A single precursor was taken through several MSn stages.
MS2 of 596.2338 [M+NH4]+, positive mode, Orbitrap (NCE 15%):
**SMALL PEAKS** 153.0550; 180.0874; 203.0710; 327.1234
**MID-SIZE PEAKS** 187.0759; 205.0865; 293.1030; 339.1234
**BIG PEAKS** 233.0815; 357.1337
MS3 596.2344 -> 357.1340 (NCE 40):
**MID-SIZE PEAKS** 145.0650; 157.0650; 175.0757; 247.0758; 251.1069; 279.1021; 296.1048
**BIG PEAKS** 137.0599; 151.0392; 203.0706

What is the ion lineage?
C28H38NO13+ -(C8H17NO7)-> C20H21O6+
Q: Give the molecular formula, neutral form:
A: C28H34O13
Q: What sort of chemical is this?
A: Lignans, neolignans and related compounds / Lignan glycosides
Q: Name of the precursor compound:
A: 8-Hydroxypinoresinol-acetat
Q: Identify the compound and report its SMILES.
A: COc1cc(C2OCC3(OC(C)=O)C(c4ccc(OC5OC(CO)C(O)C(O)C5O)c(OC)c4)OCC23)ccc1O
